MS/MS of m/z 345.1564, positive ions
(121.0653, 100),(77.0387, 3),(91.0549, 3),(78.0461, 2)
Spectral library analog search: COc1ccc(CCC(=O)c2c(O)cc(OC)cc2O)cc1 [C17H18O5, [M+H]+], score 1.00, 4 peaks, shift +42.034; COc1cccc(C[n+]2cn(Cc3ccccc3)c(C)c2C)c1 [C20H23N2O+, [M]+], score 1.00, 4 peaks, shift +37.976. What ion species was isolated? [M+H]+. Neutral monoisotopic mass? 344.1485. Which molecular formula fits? C17H20N4O4. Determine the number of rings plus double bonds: 10. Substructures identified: carboxylic acid, methoxy, urea, benzene ring, pyrrolidine, pyrazole. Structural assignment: COc1ccc(Cn2ccc(NC(=O)N3CCC(C(=O)O)C3)n2)cc1. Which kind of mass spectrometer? Bruker timsTOF Pro 2. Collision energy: 40 eV. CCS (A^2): 186.9.
